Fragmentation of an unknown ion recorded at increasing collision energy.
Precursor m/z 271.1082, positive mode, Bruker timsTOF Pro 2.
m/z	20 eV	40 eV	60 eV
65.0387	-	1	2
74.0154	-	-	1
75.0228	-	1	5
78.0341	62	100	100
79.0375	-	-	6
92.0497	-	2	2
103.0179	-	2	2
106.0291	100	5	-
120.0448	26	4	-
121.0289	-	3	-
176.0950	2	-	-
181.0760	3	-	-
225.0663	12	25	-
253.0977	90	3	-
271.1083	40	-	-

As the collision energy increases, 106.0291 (C6H4NO+) gives way to 78.0341 (C5H4N+) as the dominant ion.
1. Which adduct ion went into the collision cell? [M+H]+
2. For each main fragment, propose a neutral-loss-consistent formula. 253.0977 C15H13N2O2+, 225.0663 C13H9N2O2+, 120.0448 C7H6NO+, 106.0291 C6H4NO+, 78.0341 C5H4N+
3. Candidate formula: C15H14N2O3
4. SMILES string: CCOC(=O)c1ccc(NC(=O)c2ccccn2)cc1
5. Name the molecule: ethyl 4-(pyridine-2-amido)benzoate
